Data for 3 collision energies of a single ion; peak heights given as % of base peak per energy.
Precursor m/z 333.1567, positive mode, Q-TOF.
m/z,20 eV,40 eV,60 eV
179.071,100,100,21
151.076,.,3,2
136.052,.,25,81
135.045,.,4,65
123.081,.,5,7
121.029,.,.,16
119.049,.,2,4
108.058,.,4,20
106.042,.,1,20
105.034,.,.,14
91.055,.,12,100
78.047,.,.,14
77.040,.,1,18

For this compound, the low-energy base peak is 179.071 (C10H11O3+) and the high-energy base peak is 91.055 (C7H7+).
ADDUCT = [M+H]+
FRAGMENTS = 179.071 C10H11O3+; 136.052 C6H6N3O+; 135.045 C8H7O2+; 105.034 C7H5O+; 91.055 C7H7+; 77.040 C6H5+
FORMULA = C16H20N4O4
SMILES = COc1ccc(C(=O)NC2CCOC2c2ncn[nH]2)c(C)c1OC
NAME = 3,4-dimethoxy-2-methyl-N-[(2R,3S)-2-(1H-1,2,4-triazol-5-yl)oxolan-3-yl]benzamide
